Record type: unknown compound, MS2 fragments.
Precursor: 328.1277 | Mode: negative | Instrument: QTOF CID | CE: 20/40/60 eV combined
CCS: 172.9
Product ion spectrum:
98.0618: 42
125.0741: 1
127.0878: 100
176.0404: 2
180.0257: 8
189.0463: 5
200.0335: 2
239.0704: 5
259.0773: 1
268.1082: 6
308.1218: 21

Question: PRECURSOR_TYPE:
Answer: [M-H]-
Question: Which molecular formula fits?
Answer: C15H18F3N3O2
Question: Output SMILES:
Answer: CCNC(=O)C1CN(C(=O)NC(c2ccccc2)C(F)(F)F)C1
